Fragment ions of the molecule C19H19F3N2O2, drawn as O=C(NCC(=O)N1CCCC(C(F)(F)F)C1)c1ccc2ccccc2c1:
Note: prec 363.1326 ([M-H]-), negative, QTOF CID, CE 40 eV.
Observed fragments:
Intense	210.056 / 166.066
Moderate	303.116 / 227.083 / 182.062 / 127.055 / 99.020
Faint	184.076 / 170.060 / 147.056 / 112.057 / 92.050
